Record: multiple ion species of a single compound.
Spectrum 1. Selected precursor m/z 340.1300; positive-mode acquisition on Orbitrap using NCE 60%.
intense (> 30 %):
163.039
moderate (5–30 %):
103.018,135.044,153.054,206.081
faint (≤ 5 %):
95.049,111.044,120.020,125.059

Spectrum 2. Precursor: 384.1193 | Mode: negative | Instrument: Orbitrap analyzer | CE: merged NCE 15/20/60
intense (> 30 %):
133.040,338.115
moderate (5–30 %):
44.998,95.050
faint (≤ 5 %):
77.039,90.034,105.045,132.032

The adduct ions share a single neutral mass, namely 339.1227 from 340.1300 as [M+H]+, 339.1211 from 384.1193 as [M+HCOO]-.
formula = C18H17N3O4
fragments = from the [M+HCOO]- precursor, 133.040 C7H5N2O-; 132.032 C7H4N2O-; 95.050 C6H7O-; 44.998 CHO2-
smiles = COC(=O)c1ccc(C(=O)NCCn2cc(-c3ccco3)cn2)cc1
